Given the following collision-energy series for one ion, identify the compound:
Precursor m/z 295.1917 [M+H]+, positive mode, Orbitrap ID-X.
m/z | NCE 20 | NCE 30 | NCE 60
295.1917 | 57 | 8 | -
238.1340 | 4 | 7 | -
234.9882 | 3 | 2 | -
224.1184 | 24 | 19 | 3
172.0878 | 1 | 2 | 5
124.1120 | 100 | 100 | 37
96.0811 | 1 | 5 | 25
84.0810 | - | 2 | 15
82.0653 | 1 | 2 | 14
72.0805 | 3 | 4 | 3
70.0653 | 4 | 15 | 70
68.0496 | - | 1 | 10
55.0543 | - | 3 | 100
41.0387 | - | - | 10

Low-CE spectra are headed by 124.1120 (C8H14N+); high-CE spectra are headed by 55.0543 (C4H7+).
For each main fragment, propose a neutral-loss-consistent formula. 224.1184 C14H14N3+; 124.1120 C8H14N+; 96.0811 C6H10N+; 84.0810 C5H10N+; 82.0653 C5H8N+; 70.0653 C4H8N+; 55.0543 C4H7+
Identify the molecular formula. C18H22N4
Assigned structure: c1ccc(-c2cnc(NC3CCN(C4CC4)CC3)cn2)cc1
